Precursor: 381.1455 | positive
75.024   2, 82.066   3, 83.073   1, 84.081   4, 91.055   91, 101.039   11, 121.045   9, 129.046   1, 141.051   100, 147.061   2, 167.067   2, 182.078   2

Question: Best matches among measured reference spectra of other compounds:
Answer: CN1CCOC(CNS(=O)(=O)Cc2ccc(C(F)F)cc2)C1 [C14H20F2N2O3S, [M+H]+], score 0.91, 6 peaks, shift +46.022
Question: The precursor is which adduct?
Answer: [M+H]+
Question: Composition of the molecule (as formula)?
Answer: C19H22F2N2O2S
Question: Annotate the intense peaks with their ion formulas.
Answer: 141.051 C8H7F2+; 84.081 C5H10N+
Question: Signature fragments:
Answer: 84.081 = tetrahydropyridinium (piperidine type)
Question: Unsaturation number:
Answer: 9
Question: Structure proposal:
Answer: O=S(=O)(Nc1ccccc1)C1CCCN(Cc2ccc(C(F)F)cc2)C1
Question: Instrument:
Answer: Bruker timsTOF Pro 2
Question: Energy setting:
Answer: 60 eV
Question: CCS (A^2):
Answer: 190.5
